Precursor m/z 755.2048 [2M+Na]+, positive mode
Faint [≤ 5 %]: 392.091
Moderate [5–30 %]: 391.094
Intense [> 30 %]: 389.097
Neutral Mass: 366.1072
Formula: C17H22N2O3S2
Precursor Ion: C34H44N4NaO6S4+
Fragments: 389.097 C17H22N2NaO3S2+
Instrument: Bruker timsTOF Pro 2
Collision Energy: 60 eV
Ccs: 267.3
